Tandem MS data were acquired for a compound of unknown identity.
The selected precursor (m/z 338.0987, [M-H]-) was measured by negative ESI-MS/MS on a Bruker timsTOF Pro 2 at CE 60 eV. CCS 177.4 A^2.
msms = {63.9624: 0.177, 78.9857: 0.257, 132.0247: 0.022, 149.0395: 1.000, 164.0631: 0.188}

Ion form [M-H]-; neutral M computed as 338.0987 + 1.0073 = 339.1060.
76 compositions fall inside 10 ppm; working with C15H18FN3O3S (+2.0 ppm; RDBE 8).
Breaking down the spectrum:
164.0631 C8H7FN3-, loss of C7H10O3S
78.9857 CH3O2S-, loss of C14H14FN3O
63.9624 O2S-, loss of C15H17FN3O
Give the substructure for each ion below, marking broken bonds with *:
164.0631 *Nc1nc2cc(F)ccc2n1C
78.9857 *S(C)(=O)=O
The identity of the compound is Cn1c(NC(=O)CC2(CS(C)(=O)=O)CC2)nc2cc(F)ccc21, formula C15H18FN3O3S.
